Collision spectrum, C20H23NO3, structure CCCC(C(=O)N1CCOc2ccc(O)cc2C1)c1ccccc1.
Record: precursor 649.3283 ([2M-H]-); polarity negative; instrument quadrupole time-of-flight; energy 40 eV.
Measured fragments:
mz,intensity,formula
324.161,100,C20H22NO3-
176.108,3,C11H14NO-
164.071,5,C9H10NO2-
135.045,46,C8H7O2-
Ion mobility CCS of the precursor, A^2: 253.5
